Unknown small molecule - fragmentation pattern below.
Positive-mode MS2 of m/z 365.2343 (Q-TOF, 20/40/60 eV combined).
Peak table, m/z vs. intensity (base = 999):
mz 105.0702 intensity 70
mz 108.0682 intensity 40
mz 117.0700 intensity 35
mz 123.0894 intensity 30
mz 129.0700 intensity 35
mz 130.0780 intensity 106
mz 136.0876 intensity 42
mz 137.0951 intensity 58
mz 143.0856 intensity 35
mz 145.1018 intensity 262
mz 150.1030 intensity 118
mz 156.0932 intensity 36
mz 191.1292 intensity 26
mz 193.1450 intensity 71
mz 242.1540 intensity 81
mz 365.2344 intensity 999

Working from [M+H]+: M = 365.2343 - 1.0073 = 364.2270 Da.
Mass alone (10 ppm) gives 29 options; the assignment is C22H28N4O, error +2.0 ppm, RDBE 11.
Consistent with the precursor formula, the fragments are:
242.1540 C16H20NO+, loss of C6H9N3
193.1450 C10H17N4+, loss of C12H12O
150.1030 C8H12N3+, loss of C14H17NO
145.1018 C11H13+, loss of C11H16N4O
136.0876 C7H10N3+, loss of C15H19NO
130.0780 C10H10+, loss of C12H19N4O
105.0702 C8H9+, loss of C14H20N4O
Substructures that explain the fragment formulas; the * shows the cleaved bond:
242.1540 *CCN(CC*)C(=O)C1(c2cc(C)cc(C)c2)CC1
193.1450 *N1CCN(c2cc(C)nc(C)n2)CC1
145.1018 *C1(c2cc(C)cc(C)c2)CC1
105.0702 *c1cc(C)cc(C)c1
Structure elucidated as Cc1cc(C)cc(C2(C(=O)N3CCN(c4cc(C)nc(C)n4)CC3)CC2)c1; its formula is C22H28N4O.
